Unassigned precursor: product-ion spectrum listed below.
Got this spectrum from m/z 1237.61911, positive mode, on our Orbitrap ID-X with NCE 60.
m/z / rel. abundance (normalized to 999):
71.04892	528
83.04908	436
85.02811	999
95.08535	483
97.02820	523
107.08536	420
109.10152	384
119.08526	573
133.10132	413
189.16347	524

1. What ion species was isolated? [M+H]+
2. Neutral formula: C59H96O27
3. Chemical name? leiyemudanoside B
4. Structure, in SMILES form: CC1OC(OC2C(CO)OC(OCC3OC(OC(=O)C45CCC(C)(C)CC4C4=CCC6C7(C)CCC(OC8OCC(O)C(OC9OC(CO)C(O)C(O)C9O)C8O)C(C)(CO)C7CCC6(C)C4(C)CC5)C(O)C(O)C3O)C(O)C2O)C(O)C(O)C1O
